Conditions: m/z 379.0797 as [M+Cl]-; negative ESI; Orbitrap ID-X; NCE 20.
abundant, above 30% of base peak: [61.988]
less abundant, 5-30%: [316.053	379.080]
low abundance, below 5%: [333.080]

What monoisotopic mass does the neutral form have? 344.1103
What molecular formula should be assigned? C16H19ClF2N2O2
Give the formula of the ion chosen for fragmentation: C16H19Cl2F2N2O2-
SMILES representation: C1CC(NC(=O)NC2CCC(F)(F)CC2)c2cccc(Cl)c2O1
